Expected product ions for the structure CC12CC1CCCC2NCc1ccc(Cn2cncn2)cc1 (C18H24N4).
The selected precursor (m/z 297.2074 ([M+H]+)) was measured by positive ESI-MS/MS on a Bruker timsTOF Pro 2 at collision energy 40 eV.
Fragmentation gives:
m/z=65.0387, rel_int=7, label=C5H5+
m/z=67.0546, rel_int=75, label=C5H7+
m/z=77.0388, rel_int=14, label=C6H5+
m/z=79.0545, rel_int=10, label=C6H7+
m/z=80.0483, rel_int=2, label=C5H6N+
m/z=81.0700, rel_int=34, label=C6H9+
m/z=91.0543, rel_int=24, label=C7H7+
m/z=93.0702, rel_int=50, label=C7H9+
m/z=103.0552, rel_int=5, label=C8H7+
m/z=107.0851, rel_int=8, label=C8H11+
m/z=109.1016, rel_int=100, label=C8H13+
m/z=117.0444, rel_int=2
m/z=118.0649, rel_int=12, label=C8H8N+
m/z=119.0728, rel_int=3, label=C8H9N+
m/z=120.0812, rel_int=88, label=C8H10N+
m/z=144.0562, rel_int=21
m/z=145.0763, rel_int=6
m/z=172.0876, rel_int=7, label=C10H10N3+
Ion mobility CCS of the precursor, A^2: 173.0
